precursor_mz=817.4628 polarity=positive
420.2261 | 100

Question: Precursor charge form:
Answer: [2M+Na]+
Question: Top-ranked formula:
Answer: C23H31N3O3
Question: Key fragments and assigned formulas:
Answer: 420.2261 C23H31N3NaO3+
Question: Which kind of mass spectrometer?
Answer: Bruker timsTOF Pro 2
Question: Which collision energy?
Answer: 40 eV
Question: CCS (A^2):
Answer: 273.5
